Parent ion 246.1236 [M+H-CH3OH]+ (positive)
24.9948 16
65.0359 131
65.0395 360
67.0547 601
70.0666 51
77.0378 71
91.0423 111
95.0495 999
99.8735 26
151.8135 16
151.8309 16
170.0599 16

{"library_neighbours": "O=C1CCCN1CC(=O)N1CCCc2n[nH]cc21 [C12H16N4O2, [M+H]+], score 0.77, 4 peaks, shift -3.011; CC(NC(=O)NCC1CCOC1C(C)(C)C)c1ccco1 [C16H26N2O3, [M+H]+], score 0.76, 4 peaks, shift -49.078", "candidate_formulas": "C14H19N3O3 (-0.4 ppm), C9H20ClN7O (+2.7 ppm), C12H16FN7 (-9.3 ppm); 12 CHNOPSFCl formulas within 10 ppm", "formula": "C14H19N3O3", "fragments": "95.0495 C6H7O+; 91.0423 C6H5N+; 70.0666 C4H8N+; 67.0547 C5H7+; 65.0395 C5H5+", "smiles": "CCCc1nc(-c2noc(C3(OC)CCCC3)n2)co1", "instrument": "Bruker timsTOF Pro 2", "collision_energy": "60 eV", "ccs": "160.4"}
